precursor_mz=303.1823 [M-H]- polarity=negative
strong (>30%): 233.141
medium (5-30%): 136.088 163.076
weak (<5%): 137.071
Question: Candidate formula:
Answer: C16H24N4O2
Question: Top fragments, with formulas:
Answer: 233.141 C12H17N4O-; 136.088 C7H10N3-
Question: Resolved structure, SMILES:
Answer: N(C(=O)C1CCCN1C(=O)C(C)C)c1cnn2c1CCCC2
Question: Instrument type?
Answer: Bruker timsTOF Pro 2
Question: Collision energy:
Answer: 40 eV
Question: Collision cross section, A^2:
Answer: 178.6
